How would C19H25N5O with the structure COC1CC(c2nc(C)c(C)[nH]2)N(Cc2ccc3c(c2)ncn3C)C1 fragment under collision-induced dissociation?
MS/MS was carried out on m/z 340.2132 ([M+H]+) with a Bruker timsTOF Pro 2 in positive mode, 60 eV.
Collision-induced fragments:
strong (>30%): 145.0766
medium (5-30%): 118.0659 144.0684
weak (<5%): 91.0553 97.0768 117.0580 128.0502
CCS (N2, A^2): 256.8
